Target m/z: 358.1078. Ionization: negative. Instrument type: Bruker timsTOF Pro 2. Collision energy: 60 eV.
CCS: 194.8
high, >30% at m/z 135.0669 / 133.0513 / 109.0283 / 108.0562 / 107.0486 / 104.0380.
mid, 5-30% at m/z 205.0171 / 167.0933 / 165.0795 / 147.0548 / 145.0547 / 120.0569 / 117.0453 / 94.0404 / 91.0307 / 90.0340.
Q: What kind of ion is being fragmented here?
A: [M-H]-
Q: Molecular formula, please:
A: C17H18ClN5O2
Q: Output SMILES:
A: COC1CN(Cc2coc(-c3cccc(Cl)c3)n2)CC1c1c[nH]nn1
Q: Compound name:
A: 4-[(3S,4S)-1-{[2-(3-chlorophenyl)-1,3-oxazol-4-yl]methyl}-4-methoxypyrrolidin-3-yl]-1H-1,2,3-triazole
